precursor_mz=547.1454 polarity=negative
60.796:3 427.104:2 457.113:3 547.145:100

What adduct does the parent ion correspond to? [M-H]-. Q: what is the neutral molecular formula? C26H28O13. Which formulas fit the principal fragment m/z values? 457.113 C23H21O10-. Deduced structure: c1ccccc1-c1cc(=O)c2c(O)c(C3OCC(O)C(O)C3O)c(O)c(C3OC(CO)C(O)C(O)C3O)c2o1. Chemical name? Chrysin 6-C-arabinoside 8-C-glucoside. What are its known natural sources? Scutellaria baicalensis. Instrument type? Orbitrap ID-X. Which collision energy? 20% (normalized).
